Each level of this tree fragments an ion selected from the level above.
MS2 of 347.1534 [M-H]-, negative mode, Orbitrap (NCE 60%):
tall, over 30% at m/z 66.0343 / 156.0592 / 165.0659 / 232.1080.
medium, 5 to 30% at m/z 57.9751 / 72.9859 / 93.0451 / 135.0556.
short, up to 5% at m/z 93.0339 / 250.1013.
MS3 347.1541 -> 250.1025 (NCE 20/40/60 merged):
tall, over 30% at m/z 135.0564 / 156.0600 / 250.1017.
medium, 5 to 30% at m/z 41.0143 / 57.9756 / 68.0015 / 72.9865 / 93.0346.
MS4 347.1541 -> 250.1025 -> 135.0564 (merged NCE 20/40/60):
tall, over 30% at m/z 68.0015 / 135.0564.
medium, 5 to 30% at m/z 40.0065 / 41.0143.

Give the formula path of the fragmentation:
C17H23N4O2S- -(C5H7NO)-> C12H16N3OS- -(C5H9NS)-> C7H7N2O-
Q: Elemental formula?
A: C17H24N4O2S
Q: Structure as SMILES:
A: CC(C)Cc1nnc(NC(=O)CC2(n3cccc3)CCOCC2)s1
Q: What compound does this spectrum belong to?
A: EiM08-38804
